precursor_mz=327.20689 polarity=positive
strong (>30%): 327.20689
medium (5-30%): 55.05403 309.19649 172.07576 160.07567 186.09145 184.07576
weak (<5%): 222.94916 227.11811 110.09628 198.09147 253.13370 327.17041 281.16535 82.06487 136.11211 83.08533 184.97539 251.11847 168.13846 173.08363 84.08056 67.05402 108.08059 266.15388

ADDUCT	[M+H]+
CANDIDATE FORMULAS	C12H28ClFN6O (-0.3 ppm), C20H26N2O2 (+0.6 ppm), C15H29F3N2S (-2.3 ppm), C14H32Cl2N4 (-2.4 ppm), C15H26F4N2O (+4.6 ppm); 13 CHNOPSFCl formulas within 5 ppm
FORMULA	C20H26N2O2
PRECURSOR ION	C20H27N2O2+
CLASS	Cinchona alkaloids
SMILES	CCC1CN2CCC1CC2C(O)c1ccnc2ccc(OC)cc12
NAME	Hydroquinine
INSTRUMENT	Orbitrap ID-X
COLLISION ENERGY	stepped or merged NCE 20/45/60
